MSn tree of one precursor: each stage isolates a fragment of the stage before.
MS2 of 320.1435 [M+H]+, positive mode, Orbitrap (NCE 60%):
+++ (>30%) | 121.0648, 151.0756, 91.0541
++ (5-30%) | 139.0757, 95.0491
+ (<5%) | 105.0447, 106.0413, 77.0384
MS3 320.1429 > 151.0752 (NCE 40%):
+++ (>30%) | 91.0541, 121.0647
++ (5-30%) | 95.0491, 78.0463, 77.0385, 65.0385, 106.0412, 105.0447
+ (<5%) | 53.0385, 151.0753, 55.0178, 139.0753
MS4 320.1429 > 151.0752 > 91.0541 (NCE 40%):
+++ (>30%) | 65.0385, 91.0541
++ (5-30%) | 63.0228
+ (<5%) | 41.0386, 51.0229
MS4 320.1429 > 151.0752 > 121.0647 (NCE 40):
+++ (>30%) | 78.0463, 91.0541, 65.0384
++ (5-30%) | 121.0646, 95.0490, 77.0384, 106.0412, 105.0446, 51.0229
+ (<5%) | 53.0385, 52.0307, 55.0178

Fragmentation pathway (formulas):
C16H22N3O2S+ -(C7H11N3S)-> C9H11O2+ -(C2H4O2)-> C7H7+
C16H22N3O2S+ -(C7H11N3S)-> C9H11O2+ -(CH2O)-> C8H9O+
Formula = C16H21N3O2S
Smiles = COc1ccc(CNCCCSc2ncccn2)c(OC)c1
Name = N-(2,4-dimethoxybenzyl)-N-[3-(2-pyrimidinylsulfanyl)propyl]amine
